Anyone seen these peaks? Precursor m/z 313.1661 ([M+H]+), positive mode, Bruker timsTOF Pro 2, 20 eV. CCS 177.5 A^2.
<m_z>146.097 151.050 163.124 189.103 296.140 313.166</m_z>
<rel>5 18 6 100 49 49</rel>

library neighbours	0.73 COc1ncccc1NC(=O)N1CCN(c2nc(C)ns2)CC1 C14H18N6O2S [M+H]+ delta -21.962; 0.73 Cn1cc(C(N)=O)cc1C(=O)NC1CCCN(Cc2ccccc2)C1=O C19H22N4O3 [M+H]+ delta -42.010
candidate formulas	C17H20N4O2 (+0.6 ppm), C14H24ClF3N2 (+2.6 ppm), C14H26F2O3S (+5.6 ppm), C13H28O6S (-5.9 ppm), C17H25FO2S (+9.3 ppm); 31 CHNOPSFCl formulas within 10 ppm
formula	C17H20N4O2
fragments	296.140 C17H18N3O2+, 189.103 C11H13N2O+, 151.050 C7H7N2O2+
smiles	Cc1cccc(C2CCCN2C(=O)c2cc(C(N)=O)cn2C)n1
